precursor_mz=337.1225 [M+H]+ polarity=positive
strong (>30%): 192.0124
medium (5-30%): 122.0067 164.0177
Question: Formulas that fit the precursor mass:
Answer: C16H20N2O4S (+2.5 ppm), C8H16F4N6O4 (-5.0 ppm), C13H18F2N2O6 (+5.7 ppm), C9H21FN2O10 (-8.3 ppm); 79 CHNOPSFCl formulas within 10 ppm
Question: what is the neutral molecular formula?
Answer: C16H20N2O4S
Question: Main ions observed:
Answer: 192.0124 C9H6NO2S+; 164.0177 C8H6NOS+; 122.0067 C6H4NS+
Question: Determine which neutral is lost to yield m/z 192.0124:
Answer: C7H15NO2
Question: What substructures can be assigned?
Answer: carboxylic acid, amide, lactam, thioether, benzene ring
Question: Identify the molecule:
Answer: 3-[N-(2-methylpropyl)-1-(3-oxo-3,4-dihydro-2H-1,4-benzothiazin-6-yl)formamido]propanoic acid
Question: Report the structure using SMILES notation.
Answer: CC(C)CN(CCC(=O)O)C(=O)c1ccc2c(c1)NC(=O)CS2
Question: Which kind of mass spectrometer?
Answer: Bruker timsTOF Pro 2
Question: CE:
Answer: 40 eV
Question: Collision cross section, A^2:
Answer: 181.5
